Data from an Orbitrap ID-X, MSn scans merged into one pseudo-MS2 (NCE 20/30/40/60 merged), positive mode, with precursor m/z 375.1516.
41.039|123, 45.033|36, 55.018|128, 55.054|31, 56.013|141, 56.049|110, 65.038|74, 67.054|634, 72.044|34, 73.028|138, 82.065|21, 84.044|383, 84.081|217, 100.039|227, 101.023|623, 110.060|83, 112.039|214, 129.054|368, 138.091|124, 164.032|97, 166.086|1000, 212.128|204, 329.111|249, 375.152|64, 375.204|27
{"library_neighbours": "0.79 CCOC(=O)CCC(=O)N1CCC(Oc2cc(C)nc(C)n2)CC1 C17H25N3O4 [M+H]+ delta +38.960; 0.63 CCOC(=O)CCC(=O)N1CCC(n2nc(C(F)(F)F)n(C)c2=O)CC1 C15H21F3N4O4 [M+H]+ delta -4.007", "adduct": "[M+H]+", "formula": "C17H21F3N2O4", "neutral_losses": "C2H6O (ethanol) to 329.111", "diagnostic_ions": "84.081 = tetrahydropyridinium (piperidine type)", "rdbe": "7", "smiles": "CCOC(=O)CCC(=O)N1CCC(Oc2ccc(C(F)(F)F)cn2)CC1"}
